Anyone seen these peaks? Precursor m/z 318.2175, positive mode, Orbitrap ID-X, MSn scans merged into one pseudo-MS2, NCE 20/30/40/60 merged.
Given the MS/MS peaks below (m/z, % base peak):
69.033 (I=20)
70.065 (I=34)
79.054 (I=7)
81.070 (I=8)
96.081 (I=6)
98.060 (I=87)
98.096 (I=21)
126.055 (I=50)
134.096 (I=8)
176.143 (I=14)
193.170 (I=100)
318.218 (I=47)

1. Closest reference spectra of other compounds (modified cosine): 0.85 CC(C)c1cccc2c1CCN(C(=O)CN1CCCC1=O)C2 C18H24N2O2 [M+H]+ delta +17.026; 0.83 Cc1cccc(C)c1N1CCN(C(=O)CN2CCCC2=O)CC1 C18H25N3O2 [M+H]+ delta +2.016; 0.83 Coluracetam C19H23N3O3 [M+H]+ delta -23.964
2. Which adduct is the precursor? [M+H]+
3. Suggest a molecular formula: C18H27N3O2
4. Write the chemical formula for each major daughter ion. 193.170 C12H21N2+, 176.143 C12H18N+, 126.055 C6H8NO2+, 98.096 C6H12N+, 98.060 C5H8NO+, 81.070 C6H9+, 70.065 C4H8N+, 69.033 C4H5O+
5. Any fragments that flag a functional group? 70.065 = pyrrolinium (proline/pyrrolidine immonium)
6. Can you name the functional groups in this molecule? amide; lactam
7. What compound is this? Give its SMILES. O=C1CCCN1CC(=O)N1N=C2CCCCC2C12CCCCC2
